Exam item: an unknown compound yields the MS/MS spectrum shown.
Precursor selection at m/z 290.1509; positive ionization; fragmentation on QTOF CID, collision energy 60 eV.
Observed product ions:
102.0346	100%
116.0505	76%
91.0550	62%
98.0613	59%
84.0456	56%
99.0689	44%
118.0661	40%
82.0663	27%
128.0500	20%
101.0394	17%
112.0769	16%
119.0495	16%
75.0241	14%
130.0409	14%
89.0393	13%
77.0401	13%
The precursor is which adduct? [M+H]+. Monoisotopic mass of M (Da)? 289.1426. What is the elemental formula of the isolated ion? C15H20N3O3+. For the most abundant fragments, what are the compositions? 116.0505 C8H6N+, 102.0346 C7H4N+, 98.0613 C5H8NO+, 91.0550 C7H7+, 84.0456 C4H6NO+. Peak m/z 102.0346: C7H4N+. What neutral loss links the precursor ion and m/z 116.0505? C7H14N2O3. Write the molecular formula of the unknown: C15H19N3O3. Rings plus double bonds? 8. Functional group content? amide, tertiary amine, nitrile, benzene ring, morpholine. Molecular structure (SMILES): CC1OCCN(CCOc2cccc(C#N)c2)C1C(N)=O.
